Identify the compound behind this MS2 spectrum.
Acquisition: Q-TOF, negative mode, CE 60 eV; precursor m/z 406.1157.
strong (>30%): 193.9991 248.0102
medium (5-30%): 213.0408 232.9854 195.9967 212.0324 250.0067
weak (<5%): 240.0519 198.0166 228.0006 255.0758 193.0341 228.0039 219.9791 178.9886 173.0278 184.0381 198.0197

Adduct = [M-H]-
Precursor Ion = C17H20ClF3N3O3-
Fragments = 212.0324 C10H5F3NO-; 193.9991 C7H4ClF3N-
Formula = C17H21ClF3N3O3
Rdbe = 7
Groups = amide, tertiary amine, benzene ring, morpholine, trifluoromethyl, aryl chloride
Name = N-[4-chloro-3-(trifluoromethyl)phenyl]-2-{methyl[2-(morpholin-4-yl)-2-oxoethyl]amino}propanamide
Smiles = CC(C(=O)Nc1ccc(Cl)c(C(F)(F)F)c1)N(C)CC(=O)N1CCOCC1
